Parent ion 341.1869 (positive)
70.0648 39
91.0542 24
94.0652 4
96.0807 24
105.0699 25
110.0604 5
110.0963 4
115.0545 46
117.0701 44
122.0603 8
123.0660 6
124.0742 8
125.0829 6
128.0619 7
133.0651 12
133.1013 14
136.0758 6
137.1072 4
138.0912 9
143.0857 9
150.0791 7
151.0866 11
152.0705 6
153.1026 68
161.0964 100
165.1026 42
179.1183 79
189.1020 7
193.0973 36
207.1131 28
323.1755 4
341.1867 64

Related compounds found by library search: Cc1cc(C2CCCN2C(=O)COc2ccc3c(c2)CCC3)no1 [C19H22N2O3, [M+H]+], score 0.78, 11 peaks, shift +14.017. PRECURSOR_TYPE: [M+H]+. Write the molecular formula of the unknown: C20H24N2O3. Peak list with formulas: 179.1183 C10H15N2O+; 161.0964 C11H13O+; 153.1026 C8H13N2O+; 117.0701 C9H9+; 115.0545 C9H7+. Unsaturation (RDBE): 10. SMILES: Cc1cc(C2CCCN2C(=O)C(C)Oc2ccc3c(c2)CCC3)no1. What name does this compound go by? 2-(2,3-dihydro-1H-inden-5-yloxy)-1-[2-(5-methyl-1,2-oxazol-3-yl)pyrrolidin-1-yl]propan-1-one. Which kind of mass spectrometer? Bruker timsTOF Pro 2. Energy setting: stepped 20/40/60 eV. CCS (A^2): 186.4.
